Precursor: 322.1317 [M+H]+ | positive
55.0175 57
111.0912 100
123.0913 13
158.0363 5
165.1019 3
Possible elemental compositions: C16H20ClN3O2 (+0.1 ppm), C7H22ClFN7O2P (-0.3 ppm), C11H20ClF4N3O (+4.1 ppm), C8H18F3N5O5 (-4.9 ppm); 22 CHNOPSFCl formulas within 5 ppm
Empirical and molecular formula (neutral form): C16H20ClN3O2
Any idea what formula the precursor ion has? C16H21ClN3O2+
Which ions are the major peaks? 123.0913 C7H11N2+, 111.0912 C6H11N2+, 55.0175 C3H3O+
From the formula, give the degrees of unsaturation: 8
Structure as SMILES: COc1ccc(Cl)cc1NC(=O)CCn1nc(C)c(C)c1C
Q: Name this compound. N-(5-chloro-2-methoxyphenyl)-3-(3,4,5-trimethyl-1H-pyrazol-1-yl)propanamide
Instrument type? Orbitrap ID-X
CE: 60% (normalized)
